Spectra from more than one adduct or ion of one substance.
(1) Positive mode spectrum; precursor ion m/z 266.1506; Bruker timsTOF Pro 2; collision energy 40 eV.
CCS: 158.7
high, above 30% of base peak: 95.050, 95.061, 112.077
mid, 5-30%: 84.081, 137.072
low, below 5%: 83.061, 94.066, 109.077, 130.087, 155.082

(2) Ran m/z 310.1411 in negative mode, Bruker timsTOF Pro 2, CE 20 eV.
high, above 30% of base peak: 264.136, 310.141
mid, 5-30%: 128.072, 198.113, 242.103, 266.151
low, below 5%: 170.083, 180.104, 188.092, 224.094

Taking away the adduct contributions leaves 265.1433 from 266.1506 as [M+H]+; 265.1429 from 310.1411 as [M+HCOO]-.
- State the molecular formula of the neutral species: C13H19N3O3
- Formula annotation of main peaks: from the [M+HCOO]- precursor, 266.151 C13H20N3O3-, 264.136 C13H18N3O3-, 170.083 C8H12NO3-, 128.072 C6H10NO2-
- Structure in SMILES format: C1CCC(C(=O)O)C1NC(=O)CCc1cnn(C)c1
